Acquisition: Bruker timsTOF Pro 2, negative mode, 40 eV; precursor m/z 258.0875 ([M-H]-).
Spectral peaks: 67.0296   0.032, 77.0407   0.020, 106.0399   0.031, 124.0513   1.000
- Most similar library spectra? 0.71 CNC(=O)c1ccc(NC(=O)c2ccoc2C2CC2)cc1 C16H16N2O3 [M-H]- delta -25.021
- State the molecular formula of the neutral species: C13H13N3O3
- What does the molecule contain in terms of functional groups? carboxylic acid, amide, benzene ring, pyrazole
- Annotated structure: O=C(Cn1cccn1)NCc1ccc(C(=O)O)cc1
